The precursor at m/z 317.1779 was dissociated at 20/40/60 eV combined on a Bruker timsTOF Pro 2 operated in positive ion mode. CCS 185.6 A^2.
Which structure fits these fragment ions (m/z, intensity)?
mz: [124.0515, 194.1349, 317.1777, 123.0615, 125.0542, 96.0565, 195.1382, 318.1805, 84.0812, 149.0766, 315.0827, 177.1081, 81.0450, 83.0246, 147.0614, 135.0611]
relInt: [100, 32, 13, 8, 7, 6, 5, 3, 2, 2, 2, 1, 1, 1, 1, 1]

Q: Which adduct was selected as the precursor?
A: [M+H]+
Q: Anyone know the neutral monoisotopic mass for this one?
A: 316.1699
Q: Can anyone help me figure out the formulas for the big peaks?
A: 194.1349 C12H17FN+, 124.0515 C5H6N3O+, 123.0615 C8H8F+
Q: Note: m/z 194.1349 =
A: C12H17FN+
Q: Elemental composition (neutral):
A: C17H21FN4O
Q: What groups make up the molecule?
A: urea; benzene ring; piperidine; pyrazole; aryl fluoride
Q: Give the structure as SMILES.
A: Cc1cc(F)ccc1C1CCN(C(=O)Nc2ccnn2C)CC1
